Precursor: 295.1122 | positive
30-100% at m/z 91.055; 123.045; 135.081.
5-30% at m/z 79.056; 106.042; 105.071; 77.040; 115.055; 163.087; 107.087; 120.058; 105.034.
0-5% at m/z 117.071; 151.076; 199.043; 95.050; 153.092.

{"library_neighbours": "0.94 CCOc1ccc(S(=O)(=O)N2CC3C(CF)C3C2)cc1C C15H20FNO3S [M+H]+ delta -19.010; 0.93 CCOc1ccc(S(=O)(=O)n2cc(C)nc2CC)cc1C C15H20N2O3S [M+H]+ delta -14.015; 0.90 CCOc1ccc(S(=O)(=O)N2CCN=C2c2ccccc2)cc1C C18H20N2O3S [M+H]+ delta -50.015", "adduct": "[M+H]+", "neutral_mass": "294.1038", "formula": "C14H18N2O3S", "fragments": "135.081 C9H11O+, 106.042 C7H6O+, 105.071 C8H9+, 91.055 C7H7+, 79.056 C6H7+", "diagnostic_ions": "77.040 = phenyl", "name": "1-(4-ethoxy-3-methylbenzenesulfonyl)-3,5-dimethyl-1H-pyrazole", "smiles": "CCOc1ccc(S(=O)(=O)n2nc(C)cc2C)cc1C", "instrument": "Bruker timsTOF Pro 2", "collision_energy": "40 eV", "ccs": "167.4"}
